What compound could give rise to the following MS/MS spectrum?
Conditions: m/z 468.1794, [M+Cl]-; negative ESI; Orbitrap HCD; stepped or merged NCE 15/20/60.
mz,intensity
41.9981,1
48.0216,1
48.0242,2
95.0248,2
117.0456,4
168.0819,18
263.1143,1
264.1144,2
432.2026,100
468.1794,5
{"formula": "C24H27N5O3", "smiles": "n1cc(C(=O)NCCCCCCC(=O)NO)cnc1N(c1ccccc1)c1ccccc1"}
